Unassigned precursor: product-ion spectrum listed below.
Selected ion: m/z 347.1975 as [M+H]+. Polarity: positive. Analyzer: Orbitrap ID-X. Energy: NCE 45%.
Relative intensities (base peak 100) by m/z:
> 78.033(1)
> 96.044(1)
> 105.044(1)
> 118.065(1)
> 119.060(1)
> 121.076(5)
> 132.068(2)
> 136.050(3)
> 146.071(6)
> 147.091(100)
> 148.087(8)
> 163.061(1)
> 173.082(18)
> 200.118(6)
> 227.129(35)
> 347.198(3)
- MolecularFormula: C20H22N6
- Resolved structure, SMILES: Cc1cccc(-c2nnc(C)c(N3CCN(c4ccccn4)CC3)n2)c1
- Which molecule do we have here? 6-METHYL-3-(3-METHYLPHENYL)-5-[4-(PYRIDIN-2-YL)PIPERAZIN-1-YL]-1,2,4-TRIAZINE
